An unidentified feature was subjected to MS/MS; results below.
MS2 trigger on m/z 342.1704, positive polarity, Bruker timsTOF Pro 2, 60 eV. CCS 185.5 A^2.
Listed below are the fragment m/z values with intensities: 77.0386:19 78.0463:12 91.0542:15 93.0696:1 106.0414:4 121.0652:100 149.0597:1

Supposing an [M+H]+ ion, M works out to 342.1704 - 1.0073 = 341.1631 Da.
Elemental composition C20H23NO4 (+1.2 ppm, RDBE 10), picked from 41 formulas within 10 ppm.
Fragment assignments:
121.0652 C8H9O+, loss of C12H15NO3; methoxybenzyl
106.0414 C7H6O+, loss of C13H18NO3
91.0542 C7H7+, loss of C13H17NO4; benzyl/tropylium
78.0463 C6H6+, loss of C14H18NO4
77.0386 C6H5+, loss of C14H19NO4; phenyl
Rough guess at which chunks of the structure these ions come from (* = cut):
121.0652 *Cc1ccc(OC)cc1
106.0414 *c1ccc(OC)cc1
91.0542 *Cc1ccc(*)cc1
78.0463 *c1ccc(*)cc1
Formula C20H23NO4 - structure CCN(Cc1ccc(OC)cc1)C(=O)Cc1ccc2c(c1)OCCO2.
